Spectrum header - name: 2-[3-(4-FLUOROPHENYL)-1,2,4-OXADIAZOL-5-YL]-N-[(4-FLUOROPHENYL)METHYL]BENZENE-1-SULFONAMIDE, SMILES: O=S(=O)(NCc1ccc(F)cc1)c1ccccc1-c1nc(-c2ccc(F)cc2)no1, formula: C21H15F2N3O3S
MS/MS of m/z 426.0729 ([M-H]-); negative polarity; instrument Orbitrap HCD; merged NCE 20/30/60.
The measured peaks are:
41.998 22
64.970 76 HO2S-
132.032 31
145.040 24 C8H5N2O-
189.012 35
204.035 22
243.059 41 C13H11N2OS-
426.075 100
